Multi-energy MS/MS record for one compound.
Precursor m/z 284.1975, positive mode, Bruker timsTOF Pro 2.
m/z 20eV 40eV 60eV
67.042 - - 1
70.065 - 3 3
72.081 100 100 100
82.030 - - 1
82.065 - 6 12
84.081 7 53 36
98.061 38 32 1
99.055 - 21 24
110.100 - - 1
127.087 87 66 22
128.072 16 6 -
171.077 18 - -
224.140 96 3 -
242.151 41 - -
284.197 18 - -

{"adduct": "[M+H]+", "formula": "C14H25N3O3", "smiles": "CC(C)OC(=O)N1CCC(NC(=O)N(C)C2CC2)CC1"}
